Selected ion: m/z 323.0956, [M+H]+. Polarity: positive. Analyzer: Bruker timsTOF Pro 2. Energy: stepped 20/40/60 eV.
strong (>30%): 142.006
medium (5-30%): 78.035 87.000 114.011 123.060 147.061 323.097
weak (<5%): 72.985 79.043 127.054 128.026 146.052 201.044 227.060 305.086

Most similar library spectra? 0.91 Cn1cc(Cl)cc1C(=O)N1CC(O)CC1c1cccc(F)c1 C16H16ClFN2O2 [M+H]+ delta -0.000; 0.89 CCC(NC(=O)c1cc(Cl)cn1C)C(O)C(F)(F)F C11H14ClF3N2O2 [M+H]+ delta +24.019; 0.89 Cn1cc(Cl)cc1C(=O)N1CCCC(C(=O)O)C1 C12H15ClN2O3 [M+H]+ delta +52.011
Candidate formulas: C16H16ClFN2O2 (-0.3 ppm), C9H18F3N2O5P (-6.9 ppm), C12H11F5N4O (+9.4 ppm); 71 CHNOPSFCl formulas within 10 ppm
Deduce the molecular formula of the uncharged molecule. C16H16ClFN2O2
Interpreted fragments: 147.061 C10H8F+; 123.060 C8H8F+; 114.011 C5H5ClN+
Which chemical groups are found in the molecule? amide; alcohol; benzene ring; pyrrolidine; aryl fluoride; aryl chloride
Assigned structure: Cn1cc(Cl)cc1C(=O)N1CC(O)CC1c1ccc(F)cc1
